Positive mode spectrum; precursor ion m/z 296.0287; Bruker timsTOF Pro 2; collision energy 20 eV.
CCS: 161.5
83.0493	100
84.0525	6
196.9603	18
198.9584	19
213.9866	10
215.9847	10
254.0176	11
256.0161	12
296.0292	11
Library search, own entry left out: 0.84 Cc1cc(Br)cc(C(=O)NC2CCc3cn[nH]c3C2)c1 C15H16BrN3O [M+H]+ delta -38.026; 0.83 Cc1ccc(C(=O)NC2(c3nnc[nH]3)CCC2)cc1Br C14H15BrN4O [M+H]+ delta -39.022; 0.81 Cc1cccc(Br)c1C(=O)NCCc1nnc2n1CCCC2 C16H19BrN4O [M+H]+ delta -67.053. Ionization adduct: [M+H-NH3]+. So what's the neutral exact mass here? 312.0473. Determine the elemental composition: C13H17BrN2O2. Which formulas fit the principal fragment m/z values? 254.0176 C11H13BrNO+; 213.9866 C8H9BrNO+; 196.9603 C8H6BrO+; 83.0493 C5H7O+. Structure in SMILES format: Cc1cc(Br)cc(C(=O)NC(C)(C)CC(N)=O)c1.
